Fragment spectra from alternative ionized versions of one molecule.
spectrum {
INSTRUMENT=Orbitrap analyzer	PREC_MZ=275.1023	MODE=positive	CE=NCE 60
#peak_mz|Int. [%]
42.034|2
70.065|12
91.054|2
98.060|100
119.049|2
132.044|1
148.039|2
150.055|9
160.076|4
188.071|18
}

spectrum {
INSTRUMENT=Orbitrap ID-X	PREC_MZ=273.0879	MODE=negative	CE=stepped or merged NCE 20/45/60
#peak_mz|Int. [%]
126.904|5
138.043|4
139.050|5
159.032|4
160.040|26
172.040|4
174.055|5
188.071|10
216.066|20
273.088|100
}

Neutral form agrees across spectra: 274.0950 from 275.1023 as [M+H]+; 274.0952 from 273.0879 as [M-H]-.
So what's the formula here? C14H14N2O4
Fragment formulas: from the [M+H]+ precursor, 188.071 C11H10NO2+; 160.076 C10H10NO+; 150.055 C8H8NO2+; 98.060 C5H8NO+; 70.065 C4H8N+
Write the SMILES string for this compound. CN1C(=O)CCC(N2Cc3ccc(O)cc3C2=O)C1=O
